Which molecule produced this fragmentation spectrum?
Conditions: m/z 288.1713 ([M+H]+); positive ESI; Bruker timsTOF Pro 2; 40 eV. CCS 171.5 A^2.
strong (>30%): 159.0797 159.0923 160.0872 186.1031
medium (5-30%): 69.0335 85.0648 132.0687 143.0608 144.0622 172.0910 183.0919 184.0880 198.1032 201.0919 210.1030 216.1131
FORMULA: C16H21N3O2
SMILES: c12cccc(C)c1ncnc2NC1CC(OCC)C1OC
NAME: N-(3-ethoxy-2-methoxycyclobutyl)-8-methylquinazolin-4-amine
